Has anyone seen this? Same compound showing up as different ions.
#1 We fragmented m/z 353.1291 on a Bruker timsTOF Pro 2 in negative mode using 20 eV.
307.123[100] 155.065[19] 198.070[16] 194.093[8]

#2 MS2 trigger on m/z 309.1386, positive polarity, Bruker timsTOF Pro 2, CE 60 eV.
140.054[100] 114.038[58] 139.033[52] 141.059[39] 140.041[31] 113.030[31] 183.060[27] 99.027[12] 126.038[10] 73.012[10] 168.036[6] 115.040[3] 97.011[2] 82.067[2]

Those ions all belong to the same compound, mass 308.1309 from 353.1291 as [M+HCOO]-; 308.1313 from 309.1386 as [M+H]+.
{"formula": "C14H20N4O2S", "fragments": "from the [M+H]+ precursor, 140.054 C7H10NS+, 140.041 C6H8N2S+, 139.033 C6H7N2S+, 114.038 C5H8NS+, 113.030 C5H7NS+", "smiles": "Cc1nc(C)c(C(C)NC(=O)NCc2c(C)noc2C)s1"}
